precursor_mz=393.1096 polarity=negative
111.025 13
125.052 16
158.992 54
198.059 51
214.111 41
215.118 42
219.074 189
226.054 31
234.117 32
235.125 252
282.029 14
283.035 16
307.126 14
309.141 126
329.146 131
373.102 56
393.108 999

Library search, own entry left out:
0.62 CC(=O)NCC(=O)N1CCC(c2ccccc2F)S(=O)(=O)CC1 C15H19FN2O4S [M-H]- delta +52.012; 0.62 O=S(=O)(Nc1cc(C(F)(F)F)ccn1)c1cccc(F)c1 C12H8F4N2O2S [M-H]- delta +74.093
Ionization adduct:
[M-H]-
Formula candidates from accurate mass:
C19H20F2N2O3S (+1.5 ppm), C19H23ClF4S (+6.0 ppm), C11H19ClF4N6O3 (+6.5 ppm), C17H20ClFN6S (+6.6 ppm), C17H20FN4O4P (-9.5 ppm); 180 CHNOPSFCl formulas within 10 ppm
Suggest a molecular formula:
C19H20F2N2O3S
Which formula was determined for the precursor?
C19H19F2N2O3S-
Annotated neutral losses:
FH (hydrogen fluoride) to 373.102
Which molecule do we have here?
N-[2-fluoro-5-(3-fluorobenzenesulfonamido)phenyl]cyclohexanecarboxamide
Candidate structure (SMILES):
O=C(Nc1cc(NS(=O)(=O)c2cccc(F)c2)ccc1F)C1CCCCC1
Instrument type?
Bruker timsTOF Pro 2
Energy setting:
40 eV
CCS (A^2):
186.2
